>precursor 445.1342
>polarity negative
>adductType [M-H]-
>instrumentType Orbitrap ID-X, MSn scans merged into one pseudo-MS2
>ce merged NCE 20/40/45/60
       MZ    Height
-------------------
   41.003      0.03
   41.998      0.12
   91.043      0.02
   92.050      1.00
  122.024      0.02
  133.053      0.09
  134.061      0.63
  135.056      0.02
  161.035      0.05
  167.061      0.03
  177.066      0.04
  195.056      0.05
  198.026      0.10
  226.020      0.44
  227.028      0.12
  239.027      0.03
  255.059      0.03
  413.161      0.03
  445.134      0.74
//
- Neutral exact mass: 446.1413
- Which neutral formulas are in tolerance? C24H22N4O3S (+0.5 ppm), C17H19FN10O2S (+3.9 ppm), C14H20F6N8S (-4.7 ppm), C15H27N8O2PS2 (-4.8 ppm); 132 CHNOPSFCl formulas within 5 ppm
- Suggest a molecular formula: C24H22N4O3S
- Deduced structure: CCN1C(=O)c2cccnc2Sc2cc(CNC(=O)c3ccc(NC(C)=O)cc3)ccc21
- What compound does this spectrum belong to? 4-ACETAMIDO-N-[(6-ETHYL-5-OXO-5,6-DIHYDROPYRIDO[2,3-B][1,5]BENZOTHIAZEPIN-9-YL)METHYL]BENZAMIDE
